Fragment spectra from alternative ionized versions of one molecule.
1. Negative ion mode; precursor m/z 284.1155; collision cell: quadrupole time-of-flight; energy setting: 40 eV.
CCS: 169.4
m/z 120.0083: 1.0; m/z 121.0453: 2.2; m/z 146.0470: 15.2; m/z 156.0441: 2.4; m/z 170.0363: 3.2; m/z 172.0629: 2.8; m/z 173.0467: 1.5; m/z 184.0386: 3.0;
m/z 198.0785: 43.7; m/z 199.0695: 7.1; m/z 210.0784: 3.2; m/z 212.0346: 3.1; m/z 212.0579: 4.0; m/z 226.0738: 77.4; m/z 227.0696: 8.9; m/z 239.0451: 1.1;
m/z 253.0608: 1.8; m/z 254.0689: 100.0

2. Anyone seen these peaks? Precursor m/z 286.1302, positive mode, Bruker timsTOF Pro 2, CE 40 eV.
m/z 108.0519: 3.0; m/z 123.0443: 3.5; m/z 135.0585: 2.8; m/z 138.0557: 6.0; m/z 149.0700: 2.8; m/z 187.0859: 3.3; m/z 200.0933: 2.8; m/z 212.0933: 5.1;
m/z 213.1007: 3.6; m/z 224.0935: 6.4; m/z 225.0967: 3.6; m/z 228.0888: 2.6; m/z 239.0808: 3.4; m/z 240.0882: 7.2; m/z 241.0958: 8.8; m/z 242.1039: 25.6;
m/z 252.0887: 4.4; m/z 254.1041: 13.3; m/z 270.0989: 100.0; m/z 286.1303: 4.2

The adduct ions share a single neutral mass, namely 285.1228 from 284.1155 as [M-H]-, 285.1229 from 286.1302 as [M+H]+.
Provide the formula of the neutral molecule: C14H15N5O2
Assign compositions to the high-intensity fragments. from the [M+H]+ precursor, 270.0989 C13H12N5O2+, 254.1041 C13H12N5O+, 242.1039 C12H12N5O+, 240.0882 C12H10N5O+, 224.0935 C12H10N5+
2D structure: COc1ccc(Nc2ncnc3c2cnn3C)cc1OC
Molecule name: N-(3,4-dimethoxyphenyl)-1-methyl-1H-pyrazolo[3,4-d]pyrimidin-4-amine
